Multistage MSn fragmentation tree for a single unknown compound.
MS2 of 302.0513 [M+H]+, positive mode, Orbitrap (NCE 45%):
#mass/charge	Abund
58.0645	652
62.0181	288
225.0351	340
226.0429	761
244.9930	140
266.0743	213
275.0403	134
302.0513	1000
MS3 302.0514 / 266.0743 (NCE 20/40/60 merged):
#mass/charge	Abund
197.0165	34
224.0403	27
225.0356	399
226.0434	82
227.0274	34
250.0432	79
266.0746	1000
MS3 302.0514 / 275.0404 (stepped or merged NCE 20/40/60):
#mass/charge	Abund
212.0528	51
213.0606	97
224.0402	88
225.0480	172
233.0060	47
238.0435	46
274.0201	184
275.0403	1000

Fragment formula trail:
C15H13ClN3S+, minus ClH gives C15H12N3S+
C15H13ClN3S+, minus CHN gives C14H12ClN2S+
Which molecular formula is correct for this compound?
C15H12ClN3S
Top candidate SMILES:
Clc1ccccc1-c1csc2ncnc(NC3CC3)c12
